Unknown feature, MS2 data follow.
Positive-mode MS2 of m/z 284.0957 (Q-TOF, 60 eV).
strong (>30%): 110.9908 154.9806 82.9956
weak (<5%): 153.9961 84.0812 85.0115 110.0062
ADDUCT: [M+H]+
FORMULA: C13H17NO4S
GROUPS: carboxylic acid; amide; thiophene
SMILES: c1cc(C(=O)N(CC)CC2CCCO2)sc1C(=O)O
